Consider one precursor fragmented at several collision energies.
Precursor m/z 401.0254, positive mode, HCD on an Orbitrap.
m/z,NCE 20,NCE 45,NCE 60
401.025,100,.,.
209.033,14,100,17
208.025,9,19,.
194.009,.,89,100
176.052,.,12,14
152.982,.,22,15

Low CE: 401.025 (C16H15F2N2O2S3+) most intense. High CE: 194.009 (C9H8NS2+) most intense.
Precursor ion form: [M+H]+. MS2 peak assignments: 209.033 C10H11NS2+; 208.025 C10H10NS2+; 194.009 C9H8NS2+. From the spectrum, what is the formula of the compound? C16H14F2N2O2S3. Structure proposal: S(=O)(=O)(Nc1ccc(F)cc1F)c1cc(-c2csc(CC)n2)sc1C.
